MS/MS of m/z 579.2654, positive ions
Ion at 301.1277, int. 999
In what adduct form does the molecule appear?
[2M+Na]+
Molecular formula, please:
C13H18N4O3
What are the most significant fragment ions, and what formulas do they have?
301.1277 C13H18N4NaO3+
Instrument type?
Bruker timsTOF Pro 2
CE:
40 eV
CCS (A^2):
242.7
